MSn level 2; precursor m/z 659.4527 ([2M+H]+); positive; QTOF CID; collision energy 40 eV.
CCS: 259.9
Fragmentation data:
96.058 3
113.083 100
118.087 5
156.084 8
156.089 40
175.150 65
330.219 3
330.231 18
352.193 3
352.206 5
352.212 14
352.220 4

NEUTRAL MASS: 329.2216
PRECURSOR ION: C36H55N10O2+
FRAGMENTS: 330.231 C18H28N5O+; 156.089 C5H10N5O+; 113.083 C4H9N4+
FORMULA: C18H27N5O
RDBE: 8
GROUPS: urea; benzene ring
SMILES: CC(C)c1ccc(C(NC(=O)NCc2ncn(C)n2)C(C)C)cc1
